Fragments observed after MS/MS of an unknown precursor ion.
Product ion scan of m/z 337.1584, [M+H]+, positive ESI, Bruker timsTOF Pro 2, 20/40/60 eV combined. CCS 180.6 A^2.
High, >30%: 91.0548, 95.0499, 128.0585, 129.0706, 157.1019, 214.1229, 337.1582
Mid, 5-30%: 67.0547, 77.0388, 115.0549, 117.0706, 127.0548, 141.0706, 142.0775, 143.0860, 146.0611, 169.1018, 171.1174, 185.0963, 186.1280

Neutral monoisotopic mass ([M+H]+): 337.1584 - 1.0073 = 336.1511 Da
Elemental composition C17H24N2O3S (+1.1 ppm, RDBE 7), picked from 49 formulas within 10 ppm.
MS2 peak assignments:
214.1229 C14H16NO+, loss of C3H9NO2S
171.1174 C13H15+, loss of C4H10N2O3S
157.1019 C12H13+, loss of C5H12N2O3S
143.0860 C11H11+, loss of C6H14N2O3S
129.0706 C10H9+, loss of C7H16N2O3S
117.0706 C9H9+, loss of C8H16N2O3S
115.0549 C9H7+, loss of C8H18N2O3S
95.0499 C6H7O+, loss of C11H18N2O2S
91.0548 C7H7+, loss of C10H18N2O3S; benzyl/tropylium
Explained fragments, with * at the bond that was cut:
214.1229 *C(=O)N1CC(c2ccccc2)C2(CCC2)C1
171.1174 *CC(c1ccccc1)C1(C*)CCC1
143.0860 *C(c1ccccc1)C1(*)CCC1
91.0548 *C(*)c1ccccc1
Our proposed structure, CS(=O)(=O)CCNC(=O)N1CC(c2ccccc2)C2(CCC2)C1, matches the formula C17H24N2O3S.
